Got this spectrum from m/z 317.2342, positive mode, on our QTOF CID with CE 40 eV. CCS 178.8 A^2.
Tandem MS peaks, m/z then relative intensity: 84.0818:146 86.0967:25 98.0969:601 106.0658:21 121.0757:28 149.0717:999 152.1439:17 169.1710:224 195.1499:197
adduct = [M+H]+
formula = C18H28N4O
smiles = Cc1ccc(NC(=O)N2CCC(CN3CCCCC3)C2)c(C)n1
